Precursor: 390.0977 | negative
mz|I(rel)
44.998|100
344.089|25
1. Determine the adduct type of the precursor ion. [M+HCOO]-
2. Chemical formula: C16H16ClN5O2
3. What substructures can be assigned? amide, benzene ring, pyrazole, aryl chloride
4. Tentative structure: CCn1cc(-c2noc(CNC(=O)Cc3ccccc3Cl)n2)cn1
5. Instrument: Orbitrap ID-X
6. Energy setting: merged NCE 20/60
